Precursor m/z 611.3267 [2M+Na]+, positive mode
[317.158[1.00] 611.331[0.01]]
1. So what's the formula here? C14H22N4O3
2. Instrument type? Bruker timsTOF Pro 2
3. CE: 20 eV
4. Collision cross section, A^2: 239.0
